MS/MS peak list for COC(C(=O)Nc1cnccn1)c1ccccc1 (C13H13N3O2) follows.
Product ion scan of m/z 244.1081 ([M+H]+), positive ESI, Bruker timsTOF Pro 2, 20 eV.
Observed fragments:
mz: [184.088, 212.082, 244.109, 121.065]
height: [100, 12, 12, 9]
label: ["C11H10N3+", "C12H10N3O+", "C13H14N3O2+", "C8H9O+"]
Collision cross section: 161.2
